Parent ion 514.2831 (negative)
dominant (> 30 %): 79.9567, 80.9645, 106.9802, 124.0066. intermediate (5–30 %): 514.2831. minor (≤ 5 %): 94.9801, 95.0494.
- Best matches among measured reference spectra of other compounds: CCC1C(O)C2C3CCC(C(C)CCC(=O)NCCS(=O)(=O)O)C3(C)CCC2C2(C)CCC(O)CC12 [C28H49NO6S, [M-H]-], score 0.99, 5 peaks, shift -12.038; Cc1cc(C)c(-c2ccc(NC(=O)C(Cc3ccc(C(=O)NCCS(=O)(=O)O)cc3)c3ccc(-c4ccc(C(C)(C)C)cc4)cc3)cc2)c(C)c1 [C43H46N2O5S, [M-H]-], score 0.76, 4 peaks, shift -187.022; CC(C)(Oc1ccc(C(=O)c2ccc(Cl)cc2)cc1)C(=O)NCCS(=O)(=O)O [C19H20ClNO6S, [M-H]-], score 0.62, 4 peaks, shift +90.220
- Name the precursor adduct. [M-H]-
- what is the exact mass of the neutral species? 515.2917
- What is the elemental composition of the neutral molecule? C26H45NO7S
- Which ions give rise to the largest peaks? 124.0066 C2H6NO3S-; 106.9802 C2H3O3S-; 79.9567 O3S-
- IHD? 5
- Ontology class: Lipids and lipid-like molecules > Steroids and steroid derivatives
- npclassifier: Terpenoids > Steroids
- Structural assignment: CC(CCC(=O)NCCS(=O)(=O)O)C1CCC2C3C(O)CC4CC(O)CCC4(C)C3CC(O)C12C
- Instrument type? Orbitrap ID-X
- CE: 75% (normalized)
